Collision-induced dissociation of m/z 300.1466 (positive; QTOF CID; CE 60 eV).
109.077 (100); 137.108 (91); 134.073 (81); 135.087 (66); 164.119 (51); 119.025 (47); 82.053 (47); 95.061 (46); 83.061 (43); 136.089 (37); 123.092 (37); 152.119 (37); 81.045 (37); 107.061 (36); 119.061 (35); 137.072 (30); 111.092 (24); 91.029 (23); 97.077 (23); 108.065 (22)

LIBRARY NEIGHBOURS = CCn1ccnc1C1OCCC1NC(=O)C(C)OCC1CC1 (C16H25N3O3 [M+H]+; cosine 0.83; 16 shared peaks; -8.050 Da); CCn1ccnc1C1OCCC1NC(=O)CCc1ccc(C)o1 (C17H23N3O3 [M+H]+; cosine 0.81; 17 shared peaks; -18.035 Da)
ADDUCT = [M+H]+
CANDIDATE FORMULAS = C15H17N5O2 (+3.7 ppm), C11H23ClFN3O3 (-6.3 ppm), C13H27Cl2NO2 (-8.6 ppm); 26 CHNOPSFCl formulas within 10 ppm
FORMULA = C15H17N5O2
FRAGMENTS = 164.119 C9H14N3+, 137.108 C8H13N2+, 134.073 C7H8N3+, 119.025 C6H3N2O+, 109.077 C6H9N2+, 95.061 C5H7N2+, 83.061 C4H7N2+, 82.053 C4H6N2+
RDBE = 10
GROUPS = amide, nitrile, imidazole
SMILES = CCn1ccnc1C1OCCC1NC(=O)c1cc(C#N)c[nH]1
